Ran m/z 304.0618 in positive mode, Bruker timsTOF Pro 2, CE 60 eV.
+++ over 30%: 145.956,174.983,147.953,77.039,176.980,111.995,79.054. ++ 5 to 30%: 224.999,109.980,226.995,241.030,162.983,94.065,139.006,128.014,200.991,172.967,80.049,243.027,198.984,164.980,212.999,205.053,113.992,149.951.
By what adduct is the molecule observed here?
[M+H]+
What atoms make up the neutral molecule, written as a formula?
C12H15Cl2N3O2
Write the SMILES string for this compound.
NC(=O)CC1(O)CCCN(c2ncc(Cl)cc2Cl)C1
